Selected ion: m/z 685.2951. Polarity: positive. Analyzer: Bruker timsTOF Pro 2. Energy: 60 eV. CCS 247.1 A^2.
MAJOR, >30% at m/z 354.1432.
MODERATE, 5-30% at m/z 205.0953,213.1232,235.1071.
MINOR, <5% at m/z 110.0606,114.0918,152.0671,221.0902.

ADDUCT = [2M+Na]+
FORMULA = C17H21N3O4
FRAGMENTS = 354.1432 C17H21N3NaO4+, 235.1071 C12H15N2O3+, 221.0902 C9H14N2NaO3+, 213.1232 C10H17N2O3+, 205.0953 C9H14N2NaO2+, 114.0918 C6H12NO+
RDBE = 9
SMILES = CNC(=O)C1(COC)CCCN1C(=O)COc1ccccc1C#N
